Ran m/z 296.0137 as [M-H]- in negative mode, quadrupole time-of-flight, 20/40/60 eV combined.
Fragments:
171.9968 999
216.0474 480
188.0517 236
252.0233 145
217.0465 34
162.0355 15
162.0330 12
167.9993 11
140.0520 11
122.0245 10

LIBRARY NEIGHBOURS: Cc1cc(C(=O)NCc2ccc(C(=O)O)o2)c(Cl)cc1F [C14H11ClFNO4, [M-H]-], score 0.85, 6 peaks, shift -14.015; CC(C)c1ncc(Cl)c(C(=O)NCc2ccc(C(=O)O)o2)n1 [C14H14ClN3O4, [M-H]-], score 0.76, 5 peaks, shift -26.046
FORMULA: C13H9ClFNO4
FRAGMENTS: 216.0474 C12H7FNO2-, 188.0517 C11H7FNO-, 171.9968 C7H4ClFNO-
GROUPS: carboxylic acid, amide, benzene ring, furan, aryl fluoride, aryl chloride
SMILES: O=C(O)c1ccc(CNC(=O)c2cccc(F)c2Cl)o1
NAME: 5-{[(2-chloro-3-fluorophenyl)formamido]methyl}furan-2-carboxylic acid
